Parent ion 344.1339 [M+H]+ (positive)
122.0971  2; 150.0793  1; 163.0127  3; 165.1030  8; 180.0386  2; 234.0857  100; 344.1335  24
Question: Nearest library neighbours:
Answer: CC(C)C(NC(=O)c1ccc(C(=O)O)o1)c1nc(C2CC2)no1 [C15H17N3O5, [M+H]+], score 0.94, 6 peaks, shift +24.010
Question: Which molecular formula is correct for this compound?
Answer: C14H16F3N5O2
Question: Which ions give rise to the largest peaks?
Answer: 234.0857 C9H11F3N3O+; 163.0127 C5H2F3N2O+
Question: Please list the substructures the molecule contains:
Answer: amide, pyrazole, trifluoromethyl
Question: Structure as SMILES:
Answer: CC(C)C(NC(=O)c1cc(C(F)(F)F)n[nH]1)c1nc(C2CC2)no1
Question: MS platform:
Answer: Bruker timsTOF Pro 2
Question: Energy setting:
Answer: 20 eV
Question: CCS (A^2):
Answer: 177.7
